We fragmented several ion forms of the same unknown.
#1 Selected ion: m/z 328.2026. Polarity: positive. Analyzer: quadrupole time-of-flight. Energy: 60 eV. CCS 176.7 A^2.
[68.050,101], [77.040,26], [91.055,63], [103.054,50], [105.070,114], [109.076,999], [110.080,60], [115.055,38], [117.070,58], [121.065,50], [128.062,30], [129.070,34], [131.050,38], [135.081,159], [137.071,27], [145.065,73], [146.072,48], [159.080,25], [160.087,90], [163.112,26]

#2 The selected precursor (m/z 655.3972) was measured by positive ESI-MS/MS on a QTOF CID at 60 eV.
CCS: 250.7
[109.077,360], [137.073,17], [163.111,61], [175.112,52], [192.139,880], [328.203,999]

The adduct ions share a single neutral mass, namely 327.1953 from 328.2026 as [M+H]+, 327.1950 from 655.3972 as [2M+H]+.
- Based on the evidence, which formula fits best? C19H25N3O2
- Assigned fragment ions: from the [2M+H]+ precursor, 328.203 C19H26N3O2+, 192.139 C12H18NO+, 175.112 C12H15O+, 163.111 C11H15O+, 109.077 C6H9N2+
- Elucidated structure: COc1ccc2c(c1)C(C)CN(C(=O)Cc1c(C)n[nH]c1C)CC2
- Common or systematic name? 2-(3,5-dimethyl-1H-pyrazol-4-yl)-1-(8-methoxy-1-methyl-2,3,4,5-tetrahydro-1H-3-benzazepin-3-yl)ethan-1-one
